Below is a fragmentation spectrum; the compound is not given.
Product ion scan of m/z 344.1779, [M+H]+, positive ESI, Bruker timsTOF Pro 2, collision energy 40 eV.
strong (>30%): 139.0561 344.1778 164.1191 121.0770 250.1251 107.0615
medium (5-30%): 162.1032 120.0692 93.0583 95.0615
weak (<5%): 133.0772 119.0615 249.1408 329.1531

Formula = C19H22FN3O2
Smiles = COc1ccc(CCC(=O)N2CCN(c3ccncc3)CC2)cc1F
